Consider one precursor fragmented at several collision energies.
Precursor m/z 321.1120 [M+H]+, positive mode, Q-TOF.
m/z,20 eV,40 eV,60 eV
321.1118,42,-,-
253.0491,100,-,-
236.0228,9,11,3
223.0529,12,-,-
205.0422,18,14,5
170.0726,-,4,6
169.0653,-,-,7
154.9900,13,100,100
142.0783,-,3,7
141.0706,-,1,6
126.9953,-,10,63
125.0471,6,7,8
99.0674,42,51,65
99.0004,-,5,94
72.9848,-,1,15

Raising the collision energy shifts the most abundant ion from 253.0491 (C10H10ClN4O2+) to 154.9900 (C7H4ClO2+).
Fragments	253.0491 C10H10ClN4O2+; 236.0228 C10H7ClN3O2+; 223.0529 C12H12ClO2+; 205.0422 C12H10ClO+; 154.9900 C7H4ClO2+; 126.9953 C6H4ClO+; 99.0674 C3H7N4+; 99.0004 C5H4Cl+
Formula	C15H17ClN4O2
Smiles	Cn1cnnc1NC(=O)c1cc(Cl)ccc1OC1CCCC1
